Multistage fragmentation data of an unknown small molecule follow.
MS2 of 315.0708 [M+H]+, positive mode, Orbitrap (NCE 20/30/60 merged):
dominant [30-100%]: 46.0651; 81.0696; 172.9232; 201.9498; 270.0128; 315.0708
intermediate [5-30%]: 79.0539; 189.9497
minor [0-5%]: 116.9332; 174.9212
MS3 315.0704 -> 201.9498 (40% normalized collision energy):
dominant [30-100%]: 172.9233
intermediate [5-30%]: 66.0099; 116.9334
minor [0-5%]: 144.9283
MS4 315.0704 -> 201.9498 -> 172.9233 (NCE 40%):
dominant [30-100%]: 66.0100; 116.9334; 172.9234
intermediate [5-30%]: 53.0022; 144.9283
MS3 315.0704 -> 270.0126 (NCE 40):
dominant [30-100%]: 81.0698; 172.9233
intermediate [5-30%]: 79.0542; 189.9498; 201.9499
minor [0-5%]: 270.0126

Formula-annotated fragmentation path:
C13H20BrN2O2+ -(C7H15N)-> C6H5BrNO2+ -(CH3N)-> C5H2BrO2+
C13H20BrN2O2+ -(C2H7N)-> C11H13BrNO2+
Formula	C13H19BrN2O2
Smiles	CN(C)C1(CNC(=O)c2ccc(Br)o2)CCCC1
